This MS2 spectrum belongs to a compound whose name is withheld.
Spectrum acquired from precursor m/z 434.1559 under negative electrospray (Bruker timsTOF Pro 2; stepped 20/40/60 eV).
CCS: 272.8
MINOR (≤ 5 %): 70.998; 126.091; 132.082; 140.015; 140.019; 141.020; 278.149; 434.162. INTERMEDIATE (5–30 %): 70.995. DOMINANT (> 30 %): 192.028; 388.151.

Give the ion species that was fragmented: [M+HCOO]-
State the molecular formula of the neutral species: C20H24FN3O2S
Proposed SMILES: C1CC2(C1)CN(C(=O)NC(C)c1sc(-c3ccc(F)cc3)nc1C)CCO2
Exam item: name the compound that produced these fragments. N-{1-[2-(4-fluorophenyl)-4-methyl-1,3-thiazol-5-yl]ethyl}-5-oxa-8-azaspiro[3.5]nonane-8-carboxamide
